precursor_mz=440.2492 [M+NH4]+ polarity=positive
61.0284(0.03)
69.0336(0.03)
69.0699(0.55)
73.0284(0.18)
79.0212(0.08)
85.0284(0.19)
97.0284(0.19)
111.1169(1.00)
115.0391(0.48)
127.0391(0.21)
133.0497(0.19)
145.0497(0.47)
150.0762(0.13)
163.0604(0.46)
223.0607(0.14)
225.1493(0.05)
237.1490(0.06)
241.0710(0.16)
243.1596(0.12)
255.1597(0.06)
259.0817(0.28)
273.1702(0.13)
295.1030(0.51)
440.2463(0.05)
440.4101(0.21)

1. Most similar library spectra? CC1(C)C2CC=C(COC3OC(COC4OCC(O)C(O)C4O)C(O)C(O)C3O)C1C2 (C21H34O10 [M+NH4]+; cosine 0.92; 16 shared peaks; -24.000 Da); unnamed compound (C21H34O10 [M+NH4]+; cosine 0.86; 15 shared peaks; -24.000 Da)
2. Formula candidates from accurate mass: C19H34O10 (+0.4 ppm), C13H27FN10O5 (+0.9 ppm), C16H32ClFN8S (+2.5 ppm); 52 CHNOPSFCl formulas within 5 ppm
3. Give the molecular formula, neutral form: C19H34O10
4. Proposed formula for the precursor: C19H38NO10+
5. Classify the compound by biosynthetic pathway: Fatty acids > Fatty acyl glycosides > Fatty acyl glycosides of mono- and disaccharides
6. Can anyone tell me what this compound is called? 1-Octen-3-yl primeveroside
7. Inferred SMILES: C=CC(CCCCC)OC1OC(COC2OCC(O)C(O)C2O)C(O)C(O)C1O
8. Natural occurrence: Sedum sarmentosum, Trifolium subterraneum, among others
9. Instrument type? Orbitrap ID-X
10. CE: NCE 15%
